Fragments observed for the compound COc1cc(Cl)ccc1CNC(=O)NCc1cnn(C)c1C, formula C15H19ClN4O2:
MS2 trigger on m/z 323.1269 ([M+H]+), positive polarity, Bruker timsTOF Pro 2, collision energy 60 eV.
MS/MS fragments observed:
high [above 30% of base peak]: [109.077 [C6H9N2+]]
mid [5-30%]: [89.040 [C7H5+], 97.077 [C5H9N2+], 125.016 [C7H6Cl+]]
low [below 5%]: [82.066, 99.000 [C5H4Cl+], 152.083 [C7H10N3O+]]
